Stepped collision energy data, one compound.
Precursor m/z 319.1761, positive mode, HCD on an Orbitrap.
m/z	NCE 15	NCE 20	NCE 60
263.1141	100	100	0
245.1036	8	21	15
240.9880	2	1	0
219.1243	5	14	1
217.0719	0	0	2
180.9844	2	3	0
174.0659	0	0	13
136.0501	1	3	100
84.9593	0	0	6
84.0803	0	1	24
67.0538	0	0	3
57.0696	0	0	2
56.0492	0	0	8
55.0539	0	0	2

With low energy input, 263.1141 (C12H15N4O3+) is the prominent product ion; with high energy input, 136.0501 (C6H6N3O+) is.
ADDUCT	[M+H]+
FRAGMENTS	263.1141 C12H15N4O3+; 245.1036 C12H13N4O2+; 219.1243 C11H15N4O+; 174.0659 C9H8N3O+; 136.0501 C6H6N3O+; 84.0803 C5H10N+
FORMULA	C16H22N4O3
SMILES	CC(C)(C)OC(=O)N1CCC(n2c(=O)[nH]c3ncccc32)CC1
